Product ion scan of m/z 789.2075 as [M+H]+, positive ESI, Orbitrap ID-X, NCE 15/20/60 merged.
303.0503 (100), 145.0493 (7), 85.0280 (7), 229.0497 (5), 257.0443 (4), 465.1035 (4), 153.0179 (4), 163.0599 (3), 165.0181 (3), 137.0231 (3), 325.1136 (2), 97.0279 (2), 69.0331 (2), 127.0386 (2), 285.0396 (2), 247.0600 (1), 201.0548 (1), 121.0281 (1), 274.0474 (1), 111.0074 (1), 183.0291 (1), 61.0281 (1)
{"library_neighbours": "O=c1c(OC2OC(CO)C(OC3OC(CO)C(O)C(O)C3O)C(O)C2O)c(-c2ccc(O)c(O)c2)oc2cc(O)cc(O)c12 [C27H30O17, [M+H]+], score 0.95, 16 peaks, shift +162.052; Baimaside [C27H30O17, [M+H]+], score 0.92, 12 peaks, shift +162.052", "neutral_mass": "788.2011", "formula": "C33H40O22", "precursor_ion": "C33H41O22+", "np_class": "Shikimates and Phenylpropanoids / Flavonoids", "groups": "phenol; alcohol; glycoside; benzene ring", "smiles": "O=c1c(OC2OC(CO)C(O)C(O)C2OC2OC(CO)C(O)C(O)C2OC2OC(CO)C(O)C(O)C2O)c(-c2ccc(O)c(O)c2)oc2cc(O)cc(O)c12", "reported_from": "Pisum sativum"}
